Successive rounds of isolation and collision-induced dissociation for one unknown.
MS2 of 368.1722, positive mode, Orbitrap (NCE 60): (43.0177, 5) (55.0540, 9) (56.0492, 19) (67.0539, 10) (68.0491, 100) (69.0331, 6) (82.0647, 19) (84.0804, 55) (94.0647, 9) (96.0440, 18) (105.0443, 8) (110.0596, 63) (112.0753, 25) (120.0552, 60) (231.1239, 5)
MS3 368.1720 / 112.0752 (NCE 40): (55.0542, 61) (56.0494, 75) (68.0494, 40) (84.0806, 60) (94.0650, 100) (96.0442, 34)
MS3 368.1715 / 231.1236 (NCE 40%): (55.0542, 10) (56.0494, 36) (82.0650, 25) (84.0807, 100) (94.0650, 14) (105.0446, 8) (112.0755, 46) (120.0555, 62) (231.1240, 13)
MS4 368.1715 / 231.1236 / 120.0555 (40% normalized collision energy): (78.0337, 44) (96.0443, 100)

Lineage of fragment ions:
C19H22N5O3+, minus C13H12N4O2 gives C6H10NO+
C19H22N5O3+, minus C7H7NO2 gives C12H15N4O+, minus C6H9NO gives C6H6N3+
ADDUCT	[M+H]+
FORMULA	C19H21N5O3
SMILES	Cc1noc(C)c1CC(=O)N1CCC(c2nc(-c3ccccn3)no2)CC1
